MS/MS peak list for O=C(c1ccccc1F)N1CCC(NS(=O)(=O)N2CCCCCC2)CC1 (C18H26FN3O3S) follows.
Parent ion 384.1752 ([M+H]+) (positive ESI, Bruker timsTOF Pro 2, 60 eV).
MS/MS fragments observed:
Major (30-100%):
123.025
Moderate (5-30%):
95.030, 100.112
Minor (0-5%):
75.023
